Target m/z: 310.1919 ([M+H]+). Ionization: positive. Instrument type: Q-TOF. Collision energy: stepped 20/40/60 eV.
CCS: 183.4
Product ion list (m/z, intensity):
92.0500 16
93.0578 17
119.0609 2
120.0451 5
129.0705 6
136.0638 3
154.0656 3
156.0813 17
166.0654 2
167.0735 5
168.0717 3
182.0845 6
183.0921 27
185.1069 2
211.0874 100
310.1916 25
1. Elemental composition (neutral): C19H23N3O
2. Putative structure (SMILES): C(Nc1cccc(C(=O)NC2CCCCC2)c1)c1ccccn1
